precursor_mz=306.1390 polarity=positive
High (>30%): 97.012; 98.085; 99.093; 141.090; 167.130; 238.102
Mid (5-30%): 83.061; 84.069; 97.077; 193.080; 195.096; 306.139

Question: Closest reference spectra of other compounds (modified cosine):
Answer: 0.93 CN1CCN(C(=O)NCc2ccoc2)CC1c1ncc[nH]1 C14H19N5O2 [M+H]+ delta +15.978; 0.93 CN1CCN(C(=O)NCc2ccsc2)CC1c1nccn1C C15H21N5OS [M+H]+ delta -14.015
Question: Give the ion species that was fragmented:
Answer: [M+H]+
Question: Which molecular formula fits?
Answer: C14H19N5OS
Question: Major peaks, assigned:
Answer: 238.102 C11H16N3OS+; 167.130 C8H15N4+; 99.093 C5H11N2+
Question: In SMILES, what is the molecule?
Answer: CN1CCN(C(=O)NCc2ccsc2)CC1c1ncc[nH]1
Question: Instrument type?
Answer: Bruker timsTOF Pro 2
Question: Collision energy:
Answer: stepped 20/40/60 eV
Question: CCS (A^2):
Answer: 168.4
